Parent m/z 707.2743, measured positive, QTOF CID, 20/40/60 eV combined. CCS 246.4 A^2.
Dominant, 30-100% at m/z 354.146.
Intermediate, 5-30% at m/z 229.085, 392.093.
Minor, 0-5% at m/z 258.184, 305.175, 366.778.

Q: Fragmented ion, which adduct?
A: [2M+H]+
Q: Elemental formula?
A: C17H18F3N3O2
Q: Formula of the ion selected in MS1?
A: C34H37F6N6O4+
